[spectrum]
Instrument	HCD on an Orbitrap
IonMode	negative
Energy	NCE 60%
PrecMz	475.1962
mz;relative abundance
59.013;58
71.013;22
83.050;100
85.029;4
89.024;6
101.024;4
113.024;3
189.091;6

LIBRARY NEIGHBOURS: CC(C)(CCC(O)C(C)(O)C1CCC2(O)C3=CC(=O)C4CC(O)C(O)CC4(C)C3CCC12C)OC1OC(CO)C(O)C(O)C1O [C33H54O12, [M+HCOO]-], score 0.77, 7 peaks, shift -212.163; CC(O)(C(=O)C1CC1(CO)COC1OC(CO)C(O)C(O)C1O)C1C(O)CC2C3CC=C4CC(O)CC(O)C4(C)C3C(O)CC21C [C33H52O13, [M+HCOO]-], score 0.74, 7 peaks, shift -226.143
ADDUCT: [M-H]-
FORMULA: C25H32O9
NP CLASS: Shikimates and Phenylpropanoids; Diarylheptanoids
GROUPS: ketone; phenol; alcohol; glycoside; benzene ring
NAME: 1,7-bis(4-hydroxyphenyl)-5-[(2R,3R,4S,5S,6R)-3,4,5-trihydroxy-6-(hydroxymethyl)oxan-2-yl]oxyheptan-3-one
SMILES: O=C(CCc1ccc(O)cc1)CC(CCc1ccc(O)cc1)OC1OC(CO)C(O)C(O)C1O
MAIN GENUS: Betula
